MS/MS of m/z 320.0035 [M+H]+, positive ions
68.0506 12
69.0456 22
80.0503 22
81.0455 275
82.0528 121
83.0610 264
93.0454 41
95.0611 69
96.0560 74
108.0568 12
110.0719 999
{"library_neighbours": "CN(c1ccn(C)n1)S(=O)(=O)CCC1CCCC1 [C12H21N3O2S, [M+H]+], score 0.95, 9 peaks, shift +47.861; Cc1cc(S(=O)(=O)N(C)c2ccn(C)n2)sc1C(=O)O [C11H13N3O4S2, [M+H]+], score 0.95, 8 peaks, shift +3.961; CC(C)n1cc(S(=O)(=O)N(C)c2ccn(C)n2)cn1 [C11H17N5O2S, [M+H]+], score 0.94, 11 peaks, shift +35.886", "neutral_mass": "318.9949", "candidate_formulas": "C11H11Cl2N3O2S (+4.1 ppm), C7HClF3N9O (+5.5 ppm), C11H10FNO5S2 (-7.0 ppm); 69 CHNOPSFCl formulas within 10 ppm", "formula": "C11H11Cl2N3O2S", "groups": "sulfonamide; benzene ring; pyrazole; aryl chloride", "smiles": "CN(c1ccn(C)n1)S(=O)(=O)c1cccc(Cl)c1Cl", "instrument": "Bruker timsTOF Pro 2", "collision_energy": "60 eV", "ccs": "162.1"}
